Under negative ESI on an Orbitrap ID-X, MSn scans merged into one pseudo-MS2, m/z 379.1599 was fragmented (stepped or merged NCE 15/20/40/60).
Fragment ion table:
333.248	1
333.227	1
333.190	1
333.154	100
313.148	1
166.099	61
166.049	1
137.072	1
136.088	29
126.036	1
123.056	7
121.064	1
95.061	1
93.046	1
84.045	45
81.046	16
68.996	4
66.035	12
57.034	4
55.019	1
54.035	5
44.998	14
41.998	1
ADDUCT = [M+HCOO]-
PRECURSOR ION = C15H22F3N4O4-
FRAGMENTS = 333.154 C14H20F3N4O2-; 166.099 C8H12N3O-; 136.088 C7H10N3-; 123.056 C6H7N2O-; 84.045 C4H6NO-; 81.046 C4H5N2-; 66.035 C4H4N-; 54.035 C3H4N-
FORMULA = C14H21F3N4O2
SMILES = C(=O)(NC(C(C)C)C(F)(F)F)N1CCOC(c2ccnn2C)C1
